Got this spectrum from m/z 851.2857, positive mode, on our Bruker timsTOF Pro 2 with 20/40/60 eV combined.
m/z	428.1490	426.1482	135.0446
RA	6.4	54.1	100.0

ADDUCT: [2M+H]+
FORMULA: C22H23N3O4S
FRAGMENTS: 426.1482 C22H24N3O4S+
